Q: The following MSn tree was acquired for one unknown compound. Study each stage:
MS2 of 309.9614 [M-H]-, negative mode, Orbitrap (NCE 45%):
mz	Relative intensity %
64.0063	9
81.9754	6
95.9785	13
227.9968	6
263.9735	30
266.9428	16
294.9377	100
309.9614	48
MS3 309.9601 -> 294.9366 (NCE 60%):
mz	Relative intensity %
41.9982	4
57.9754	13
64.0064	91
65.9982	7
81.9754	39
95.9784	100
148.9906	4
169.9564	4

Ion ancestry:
C12H6Cl2N3OS- -(CH3)-> C11H3Cl2N3OS-
Empirical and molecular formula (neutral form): C12H7Cl2N3OS. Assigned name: 2-(2,4-dichlorophenyl)-4-hydroxy-6-(methylsulfanyl)-5-pyrimidinecarbonitrile. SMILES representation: CSc1nc(-c2ccc(Cl)cc2Cl)[nH]c(=O)c1C#N.
